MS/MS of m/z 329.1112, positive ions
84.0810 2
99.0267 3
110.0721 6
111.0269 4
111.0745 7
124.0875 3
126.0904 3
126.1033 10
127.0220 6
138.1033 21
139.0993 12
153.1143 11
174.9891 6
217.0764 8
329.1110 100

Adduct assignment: [M+H]+. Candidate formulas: C18H17FN2OS (-1.9 ppm), C12H17ClN6O3 (-3.5 ppm), C13H20N4O2S2 (+3.5 ppm); 70 CHNOPSFCl formulas within 10 ppm. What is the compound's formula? C13H20N4O2S2. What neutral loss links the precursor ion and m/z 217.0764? C6H8S. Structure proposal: c1c(S(=O)(=O)NCc2nnc(C(C)C)n2C)sc(C)c1C. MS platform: Bruker timsTOF Pro 2. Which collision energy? stepped 20/40/60 eV. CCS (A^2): 178.4.
